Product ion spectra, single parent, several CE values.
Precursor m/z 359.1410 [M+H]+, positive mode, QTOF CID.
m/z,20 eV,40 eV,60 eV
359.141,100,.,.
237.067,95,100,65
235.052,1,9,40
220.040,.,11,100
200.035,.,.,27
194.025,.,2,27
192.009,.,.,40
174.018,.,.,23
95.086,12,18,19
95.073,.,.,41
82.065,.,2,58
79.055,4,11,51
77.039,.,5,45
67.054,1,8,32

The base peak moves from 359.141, C17H22F3N2OS+, at the lowest energy to 220.040, C9H9F3NS+, at the highest.
{"fragments": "237.067 C9H12F3N2S+; 235.052 C9H10F3N2S+; 220.040 C9H9F3NS+; 194.025 C7H7F3NS+; 192.009 C7H5F3NS+; 174.018 C7H6F2NS+; 95.086 C7H11+; 95.073 C6H9N+", "formula": "C17H21F3N2OS", "smiles": "O=C(C1CC1C1CCC1)N1CCC(c2nc(C(F)(F)F)cs2)CC1", "name": "rac-1-[(1R,2S)-2-cyclobutylcyclopropanecarbonyl]-4-[4-(trifluoromethyl)-1,3-thiazol-2-yl]piperidine"}
